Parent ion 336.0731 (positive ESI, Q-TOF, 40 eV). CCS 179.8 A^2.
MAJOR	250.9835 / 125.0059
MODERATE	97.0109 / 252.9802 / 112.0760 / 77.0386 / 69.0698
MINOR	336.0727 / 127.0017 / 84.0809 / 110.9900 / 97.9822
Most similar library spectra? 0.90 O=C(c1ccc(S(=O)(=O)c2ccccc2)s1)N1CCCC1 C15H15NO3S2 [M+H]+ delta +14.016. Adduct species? [M+H]+. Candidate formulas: C10H15Cl2N7O2 (-1.8 ppm), C16H17NO3S2 (+2.5 ppm), C8H13F4N5O3S (-5.1 ppm), C9H11F6N5S (+5.6 ppm); 84 CHNOPSFCl formulas within 10 ppm. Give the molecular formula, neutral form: C16H17NO3S2. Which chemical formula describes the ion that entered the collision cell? C16H18NO3S2+. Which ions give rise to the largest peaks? 250.9835 C11H7O3S2+; 125.0059 C6H5OS+; 112.0760 C6H10NO+; 97.0109 C5H5S+; 77.0386 C6H5+. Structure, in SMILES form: C1CCCCN1C(=O)c1ccc(S(=O)(=O)c2ccccc2)s1.
